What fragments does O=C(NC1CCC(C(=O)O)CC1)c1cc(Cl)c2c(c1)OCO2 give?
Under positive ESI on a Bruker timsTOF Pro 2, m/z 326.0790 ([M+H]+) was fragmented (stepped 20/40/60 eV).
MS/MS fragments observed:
326.0797	20	C15H17ClNO5+
280.0741	3	C14H15ClNO3+
200.0116	11	C8H7ClNO3+
182.9848	100	C8H4ClO3+
157.0062	2	C7H6ClO2+
154.9901	17	C7H4ClO2+
126.9949	5	C6H4ClO+
126.0921	3	C7H12NO+
99.0002	14	C5H4Cl+
81.0706	8	C6H9+
